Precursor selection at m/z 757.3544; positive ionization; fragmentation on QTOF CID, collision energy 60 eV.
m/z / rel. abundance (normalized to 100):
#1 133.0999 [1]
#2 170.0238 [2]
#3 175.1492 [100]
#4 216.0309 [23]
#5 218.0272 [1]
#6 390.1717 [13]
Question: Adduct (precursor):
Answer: [2M+Na]+
Question: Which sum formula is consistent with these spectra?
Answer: C19H29NO4S
Question: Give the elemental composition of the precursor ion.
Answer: C38H58N2NaO8S2+
Question: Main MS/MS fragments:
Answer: 390.1717 C19H29NNaO4S+; 216.0309 C6H11NNaO4S+; 175.1492 C13H19+
Question: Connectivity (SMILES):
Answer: Cc1cc(C(C)(C)C)cc(C)c1COC(=O)CN1CCS(=O)(=O)CC1
Question: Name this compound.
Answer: (4-tert-butyl-2,6-dimethylphenyl)methyl 2-(1,1-dioxo-1lambda6-thiomorpholin-4-yl)acetate
